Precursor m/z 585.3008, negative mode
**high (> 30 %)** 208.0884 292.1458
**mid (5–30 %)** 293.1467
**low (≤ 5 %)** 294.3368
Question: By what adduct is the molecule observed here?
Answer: [2M-H]-
Question: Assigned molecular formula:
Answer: C18H19N3O
Question: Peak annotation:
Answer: 292.1458 C18H18N3O-, 208.0884 C13H10N3-
Question: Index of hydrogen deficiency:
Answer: 11
Question: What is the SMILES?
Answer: CC(C)CC(=O)Nc1cccc(-c2nc3ccccc3[nH]2)c1
Question: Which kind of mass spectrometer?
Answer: Bruker timsTOF Pro 2
Question: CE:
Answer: 20/40/60 eV combined
Question: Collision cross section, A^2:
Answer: 252.3
